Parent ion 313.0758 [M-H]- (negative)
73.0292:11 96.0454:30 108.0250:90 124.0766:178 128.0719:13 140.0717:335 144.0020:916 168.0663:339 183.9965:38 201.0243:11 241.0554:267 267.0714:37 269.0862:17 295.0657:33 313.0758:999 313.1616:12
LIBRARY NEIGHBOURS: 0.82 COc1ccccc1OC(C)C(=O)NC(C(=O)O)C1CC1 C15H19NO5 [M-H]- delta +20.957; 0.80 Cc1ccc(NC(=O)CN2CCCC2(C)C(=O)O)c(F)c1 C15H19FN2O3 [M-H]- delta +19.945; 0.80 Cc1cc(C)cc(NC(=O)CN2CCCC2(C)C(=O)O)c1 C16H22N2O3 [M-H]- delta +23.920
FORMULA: C14H16ClFN2O3
SMILES: Fc1ccc(NC(=O)CN2CCCC2(C)C(=O)O)c(Cl)c1
INSTRUMENT: Orbitrap ID-X
COLLISION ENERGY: merged NCE 20/30/60
